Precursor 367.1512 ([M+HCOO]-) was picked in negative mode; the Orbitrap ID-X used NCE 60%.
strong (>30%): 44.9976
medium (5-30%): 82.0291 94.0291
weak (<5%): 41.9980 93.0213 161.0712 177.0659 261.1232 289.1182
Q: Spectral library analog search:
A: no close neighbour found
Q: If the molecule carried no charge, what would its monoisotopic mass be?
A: 322.1529
Q: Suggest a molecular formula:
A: C16H22N2O5
Q: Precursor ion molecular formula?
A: C17H23N2O7-
Q: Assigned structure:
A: c1cnc(OC2CCOCC2)cc1C(=O)NCCCC(=O)OC
